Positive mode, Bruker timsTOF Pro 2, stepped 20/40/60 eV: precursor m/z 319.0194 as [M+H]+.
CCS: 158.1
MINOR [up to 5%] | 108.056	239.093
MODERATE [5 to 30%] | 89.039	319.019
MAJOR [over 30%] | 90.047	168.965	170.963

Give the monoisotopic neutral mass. 318.0116
Mass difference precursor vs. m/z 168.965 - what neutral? C6H6N4O
Suggest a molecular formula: C13H11BrN4O
RDBE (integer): 10
Can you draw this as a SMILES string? Cn1ncc2c(=O)n(Cc3ccccc3Br)cnc21
